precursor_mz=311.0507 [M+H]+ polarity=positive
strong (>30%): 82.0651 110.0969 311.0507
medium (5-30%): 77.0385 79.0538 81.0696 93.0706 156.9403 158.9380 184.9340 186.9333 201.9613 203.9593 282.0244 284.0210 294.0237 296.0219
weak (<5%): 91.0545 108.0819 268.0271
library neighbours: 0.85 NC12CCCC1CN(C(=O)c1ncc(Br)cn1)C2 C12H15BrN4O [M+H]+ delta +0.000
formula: C12H15BrN4O
precursor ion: C12H16BrN4O+
fragments: 156.9403 C4H2BrN2+; 110.0969 C7H12N+; 82.0651 C5H8N+
groups: amide, secondary amine, pyrrolidine, pyrimidine, aryl bromide
name: N-{5-azaspiro[3.4]octan-8-yl}-5-bromopyrimidine-2-carboxamide
smiles: C1CNC2(CCC2)C1NC(=O)c1ncc(Br)cn1
instrument: Bruker timsTOF Pro 2
collision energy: 20/40/60 eV combined
ccs: 163.3
